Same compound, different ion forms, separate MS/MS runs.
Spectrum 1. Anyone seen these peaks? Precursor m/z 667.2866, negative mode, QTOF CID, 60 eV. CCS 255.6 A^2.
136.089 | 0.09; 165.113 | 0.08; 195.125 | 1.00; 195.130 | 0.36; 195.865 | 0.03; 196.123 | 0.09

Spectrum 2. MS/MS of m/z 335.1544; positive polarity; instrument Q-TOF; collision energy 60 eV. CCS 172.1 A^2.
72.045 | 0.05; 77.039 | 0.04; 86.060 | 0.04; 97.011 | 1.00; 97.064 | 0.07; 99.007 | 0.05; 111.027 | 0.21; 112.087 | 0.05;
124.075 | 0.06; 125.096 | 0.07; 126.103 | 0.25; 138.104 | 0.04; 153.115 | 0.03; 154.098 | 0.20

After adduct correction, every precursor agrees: 334.1469 from 667.2866 as [2M-H]-; 334.1471 from 335.1544 as [M+H]+.
Formula	C16H22N4O2S
Fragments	from the [M+H]+ precursor, 154.098 C7H12N3O+, 126.103 C6H12N3+, 111.027 C6H7S+, 97.064 C6H9O+, 97.011 C5H5S+
Smiles	CCCc1n[nH]c(C2CN(C(=O)CCc3ccsc3)CCO2)n1
Name	1-[2-(3-propyl-1H-1,2,4-triazol-5-yl)morpholin-4-yl]-3-(thiophen-3-yl)propan-1-one
